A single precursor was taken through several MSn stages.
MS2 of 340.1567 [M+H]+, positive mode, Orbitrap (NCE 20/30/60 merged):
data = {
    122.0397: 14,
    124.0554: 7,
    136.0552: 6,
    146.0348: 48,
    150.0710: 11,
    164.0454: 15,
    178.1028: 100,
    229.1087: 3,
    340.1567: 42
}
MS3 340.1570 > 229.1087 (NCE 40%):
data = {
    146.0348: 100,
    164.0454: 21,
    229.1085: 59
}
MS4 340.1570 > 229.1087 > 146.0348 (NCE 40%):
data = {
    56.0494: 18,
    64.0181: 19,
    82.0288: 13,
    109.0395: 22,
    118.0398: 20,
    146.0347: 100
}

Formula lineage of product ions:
C18H19FN5O+ -(C6H6FN)-> C12H13N4O+ -(C5H9N)-> C7H4N3O+
Chemical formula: C18H18FN5O. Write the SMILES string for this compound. O=C(NC1CCCN(c2ccccc2F)C1)c1cnn2cccnc12.
